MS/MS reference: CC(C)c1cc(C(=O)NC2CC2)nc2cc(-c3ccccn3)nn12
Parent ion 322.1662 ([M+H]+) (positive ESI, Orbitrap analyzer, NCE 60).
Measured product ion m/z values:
tall [above 30% of base peak]:
67.0539 78.0335 91.0539 96.0440 163.1226 223.0977 224.1056 237.1135 239.1291 267.1604
medium [5-30%]:
94.0648 105.0444 170.0711 171.0663 215.0928 222.0900 251.1289 292.1196 306.1354 322.1665
